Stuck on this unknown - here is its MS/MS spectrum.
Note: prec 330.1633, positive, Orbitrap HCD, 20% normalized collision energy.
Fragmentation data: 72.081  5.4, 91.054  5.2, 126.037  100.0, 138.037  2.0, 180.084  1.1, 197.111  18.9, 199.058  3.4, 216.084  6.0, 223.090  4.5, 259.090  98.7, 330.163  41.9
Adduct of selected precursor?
[M+H]+
Top-ranked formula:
C18H23N3OS
Which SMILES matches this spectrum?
O=C(NCc1ccccc1)NCC(c1ccsc1)N1CCCC1
